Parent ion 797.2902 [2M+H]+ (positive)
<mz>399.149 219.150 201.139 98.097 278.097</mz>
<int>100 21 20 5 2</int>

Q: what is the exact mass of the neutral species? 398.1413
Formula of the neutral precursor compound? C20H22N4O3S
Determine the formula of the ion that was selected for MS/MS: C40H45N8O6S2+
Tentative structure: c1cnc2[nH]cc(S(=O)(=O)N3CCCCC3CNC(=O)c3ccccc3)c2c1
Instrument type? Bruker timsTOF Pro 2
Collision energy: 40 eV
Collision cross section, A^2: 267.1
